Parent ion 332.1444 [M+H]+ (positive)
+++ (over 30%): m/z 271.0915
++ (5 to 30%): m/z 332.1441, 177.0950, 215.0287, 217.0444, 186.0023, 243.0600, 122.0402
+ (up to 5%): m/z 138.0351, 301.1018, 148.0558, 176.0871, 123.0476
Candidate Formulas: C14H22FN3O3S (+1.6 ppm), C11H23F2N3O4S (-1.8 ppm), C13H21N3O7 (-2.5 ppm), C12H27FNO4PS (-3.4 ppm); 53 CHNOPSFCl formulas within 10 ppm
Formula: C14H22FN3O3S
Precursor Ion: C14H23FN3O3S+
Fragments: 271.0915 C12H16FN2O2S+; 217.0444 C8H10FN2O2S+; 215.0287 C8H8FN2O2S+
Name: 3-fluoro-4-{4-[(2-hydroxyethyl)amino]piperidin-1-yl}-N-methylbenzene-1-sulfonamide
Smiles: CNS(=O)(=O)c1ccc(N2CCC(NCCO)CC2)c(F)c1
Instrument: Bruker timsTOF Pro 2
Collision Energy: 20/40/60 eV combined
Ccs: 182.0
